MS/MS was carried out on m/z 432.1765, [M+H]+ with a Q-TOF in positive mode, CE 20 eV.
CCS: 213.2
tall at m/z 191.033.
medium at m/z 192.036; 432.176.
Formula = C22H26FN3O3S
Fragments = 191.033 C11H8FS+
Smiles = O=C(CN1CCN(C(=O)C2CCCO2)CC1)NC(c1ccc(F)cc1)c1cccs1
